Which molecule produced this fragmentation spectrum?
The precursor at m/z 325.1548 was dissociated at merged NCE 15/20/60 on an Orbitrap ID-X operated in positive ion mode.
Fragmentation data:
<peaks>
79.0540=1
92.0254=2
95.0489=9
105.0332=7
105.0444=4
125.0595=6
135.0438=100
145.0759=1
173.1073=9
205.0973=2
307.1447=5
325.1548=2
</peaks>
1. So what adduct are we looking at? [M+H]+
2. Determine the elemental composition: C19H20N2O3
3. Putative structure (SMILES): CCC1=NN(C(=O)c2ccc(OC)cc2)C(O)(c2ccccc2)C1
